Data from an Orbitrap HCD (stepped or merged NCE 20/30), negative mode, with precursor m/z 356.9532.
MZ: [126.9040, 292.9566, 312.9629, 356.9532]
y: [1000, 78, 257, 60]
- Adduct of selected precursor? [M-H]-
- Elemental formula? C12H8FIN2O2
- Write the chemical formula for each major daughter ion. 312.9629 C11H7FIN2-; 292.9566 C11H6IN2-; 126.9040 I-
- Which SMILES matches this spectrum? O=C(O)c1ccncc1Nc1ccc(I)cc1F
